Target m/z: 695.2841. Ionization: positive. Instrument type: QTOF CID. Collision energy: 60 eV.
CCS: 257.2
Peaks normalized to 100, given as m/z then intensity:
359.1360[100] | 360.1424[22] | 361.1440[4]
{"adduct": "[2M+Na]+", "formula": "C20H20N2O3", "fragments": "359.1360 C20H20N2NaO3+"}
